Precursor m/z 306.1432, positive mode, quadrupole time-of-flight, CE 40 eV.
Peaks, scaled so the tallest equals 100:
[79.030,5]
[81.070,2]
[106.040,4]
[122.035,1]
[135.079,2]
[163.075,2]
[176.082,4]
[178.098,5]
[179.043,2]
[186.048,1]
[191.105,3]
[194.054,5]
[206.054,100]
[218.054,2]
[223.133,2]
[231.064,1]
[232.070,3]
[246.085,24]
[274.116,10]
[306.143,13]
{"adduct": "[M+H]+", "neutral_mass": "305.1351", "precursor_ion": "C13H19F3N3O2+", "fragments": "274.116 C12H15F3N3O+, 246.085 C10H11F3N3O+, 206.054 C7H7F3N3O+", "neutral_losses": "CH4O (methanol) to 274.116", "formula": "C13H18F3N3O2", "rdbe": "5", "groups": "methoxy; pyrrolidine; trifluoromethyl", "smiles": "COCC1(C)CCN(c2ccc(OCC(F)(F)F)nn2)C1"}
